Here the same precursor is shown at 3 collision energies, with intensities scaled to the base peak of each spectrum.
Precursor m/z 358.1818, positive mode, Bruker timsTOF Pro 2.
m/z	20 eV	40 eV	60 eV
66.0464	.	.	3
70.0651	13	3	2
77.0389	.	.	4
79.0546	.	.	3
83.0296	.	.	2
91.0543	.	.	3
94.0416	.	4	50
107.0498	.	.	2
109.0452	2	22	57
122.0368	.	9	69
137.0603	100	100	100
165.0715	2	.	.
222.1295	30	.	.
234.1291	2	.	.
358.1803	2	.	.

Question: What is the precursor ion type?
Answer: [M+H]+
Question: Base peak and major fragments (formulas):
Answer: 222.1295 C13H17FNO+; 109.0452 C7H6F+; 94.0416 C6H6O+; 70.0651 C4H8N+
Question: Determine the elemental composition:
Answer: C21H24FNO3
Question: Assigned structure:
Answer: C(c1ccccc1F)C(C)C(=O)N(Cc1ccc(O)c(OC)c1)C1CC1
